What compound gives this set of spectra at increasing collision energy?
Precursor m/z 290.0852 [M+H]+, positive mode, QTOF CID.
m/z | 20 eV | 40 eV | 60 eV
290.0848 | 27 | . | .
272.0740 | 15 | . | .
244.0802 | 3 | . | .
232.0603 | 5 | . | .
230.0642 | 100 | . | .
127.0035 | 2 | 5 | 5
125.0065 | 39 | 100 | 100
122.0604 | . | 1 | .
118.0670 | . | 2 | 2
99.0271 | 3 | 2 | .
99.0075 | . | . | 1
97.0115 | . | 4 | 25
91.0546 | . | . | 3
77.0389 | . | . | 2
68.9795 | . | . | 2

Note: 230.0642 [C13H12NOS+] is the top peak at low CE, replaced by 125.0065 [C6H5OS+] once the energy is high.
Top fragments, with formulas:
272.0740 C15H14NO2S+, 230.0642 C13H12NOS+, 125.0065 C6H5OS+, 97.0115 C5H5S+
Molecular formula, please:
C15H15NO3S
Proper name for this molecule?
3-[4-(5-methylthiophene-2-amido)phenyl]propanoic acid
Structure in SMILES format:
Cc1ccc(C(=O)Nc2ccc(CCC(=O)O)cc2)s1
